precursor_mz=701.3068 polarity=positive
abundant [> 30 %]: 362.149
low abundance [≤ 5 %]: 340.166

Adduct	[2M+Na]+
Neutral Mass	339.1583
Formula	C19H21N3O3
Rdbe	11
Instrument	Bruker timsTOF Pro 2
Collision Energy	40 eV
Ccs	266.7
